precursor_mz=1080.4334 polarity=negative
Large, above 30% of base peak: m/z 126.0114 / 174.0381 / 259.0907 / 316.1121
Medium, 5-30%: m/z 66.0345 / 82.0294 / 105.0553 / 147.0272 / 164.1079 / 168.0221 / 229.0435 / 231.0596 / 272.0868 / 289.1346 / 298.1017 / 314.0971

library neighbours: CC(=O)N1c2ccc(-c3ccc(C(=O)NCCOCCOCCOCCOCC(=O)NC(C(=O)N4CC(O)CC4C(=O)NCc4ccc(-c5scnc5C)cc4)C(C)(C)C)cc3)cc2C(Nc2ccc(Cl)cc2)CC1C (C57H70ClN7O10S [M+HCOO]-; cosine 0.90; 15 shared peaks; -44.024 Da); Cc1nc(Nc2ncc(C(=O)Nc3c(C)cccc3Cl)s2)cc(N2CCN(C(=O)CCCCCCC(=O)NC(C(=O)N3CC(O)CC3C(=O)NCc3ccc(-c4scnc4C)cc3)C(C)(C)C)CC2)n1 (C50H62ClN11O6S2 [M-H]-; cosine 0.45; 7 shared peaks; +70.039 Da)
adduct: [M+HCOO]-
formula: C55H66ClN7O9S
fragments: 316.1121 C16H18N3O2S-, 298.1017 C16H16N3OS-, 259.0907 C14H15N2OS-, 231.0596 C12H11N2OS-, 229.0435 C12H9N2OS-, 126.0114 C6H5ClN-, 82.0294 C4H4NO-, 66.0345 C4H4N-
name: MZP-54
smiles: CC(=O)N1c2ccc(-c3ccc(C(=O)NCCOCCOCCOCC(=O)NC(C(=O)N4CC(O)CC4C(=O)NCc4ccc(-c5scnc5C)cc4)C(C)(C)C)cc3)cc2C(Nc2ccc(Cl)cc2)CC1C
instrument: Orbitrap ID-X
collision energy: 60% (normalized)
